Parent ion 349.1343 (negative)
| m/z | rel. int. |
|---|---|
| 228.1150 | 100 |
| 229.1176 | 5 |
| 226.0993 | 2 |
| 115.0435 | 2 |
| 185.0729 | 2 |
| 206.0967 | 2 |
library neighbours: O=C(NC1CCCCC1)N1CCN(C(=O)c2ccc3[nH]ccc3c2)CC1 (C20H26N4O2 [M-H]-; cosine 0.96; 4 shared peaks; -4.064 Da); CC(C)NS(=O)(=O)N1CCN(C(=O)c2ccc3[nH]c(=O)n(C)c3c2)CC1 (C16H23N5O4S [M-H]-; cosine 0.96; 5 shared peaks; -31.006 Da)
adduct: [M-H]-
candidate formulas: C16H22N4O3S (+0.9 ppm), C11H23ClN8OS (+3.3 ppm), C10H23N8O2PS (+3.8 ppm); 70 CHNOPSFCl formulas within 10 ppm
formula: C16H22N4O3S
fragments: 228.1150 C13H14N3O-
smiles: c12cc[nH]c1ccc(C(=O)N1CCN(S(=O)(=O)NC(C)C)CC1)c2
name: 4-(1H-indole-5-carbonyl)-N-(propan-2-yl)piperazine-1-sulfonamide
instrument: Bruker timsTOF Pro 2
collision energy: 40 eV
ccs: 187.7
